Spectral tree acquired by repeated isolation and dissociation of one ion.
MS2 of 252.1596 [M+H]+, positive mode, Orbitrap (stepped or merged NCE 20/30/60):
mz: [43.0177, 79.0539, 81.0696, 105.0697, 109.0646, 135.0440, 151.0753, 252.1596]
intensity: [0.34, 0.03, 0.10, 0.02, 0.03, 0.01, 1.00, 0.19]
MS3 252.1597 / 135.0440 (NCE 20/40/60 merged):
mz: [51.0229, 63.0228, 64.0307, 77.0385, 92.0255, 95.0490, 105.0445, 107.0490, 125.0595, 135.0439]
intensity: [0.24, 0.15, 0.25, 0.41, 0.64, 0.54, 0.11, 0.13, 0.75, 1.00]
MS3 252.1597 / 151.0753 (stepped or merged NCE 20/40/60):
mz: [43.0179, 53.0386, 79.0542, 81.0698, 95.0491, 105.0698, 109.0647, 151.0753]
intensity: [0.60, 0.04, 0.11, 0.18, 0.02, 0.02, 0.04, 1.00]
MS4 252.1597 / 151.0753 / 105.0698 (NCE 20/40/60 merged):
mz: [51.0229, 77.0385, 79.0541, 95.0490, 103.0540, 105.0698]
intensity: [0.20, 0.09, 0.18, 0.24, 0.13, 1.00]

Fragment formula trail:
C14H22NO3+, minus C6H15NO gives C8H7O2+
C14H22NO3+, minus C5H11NO gives C9H11O2+, minus CH2O2 gives C8H9+
Formula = C14H21NO3
Name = 2-methyl-N-[(oxolan-2-yl)methyl]-5-(propan-2-yl)furan-3-carboxamide
Smiles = o1c(C(C)C)cc(C(=O)NCC2CCCO2)c1C
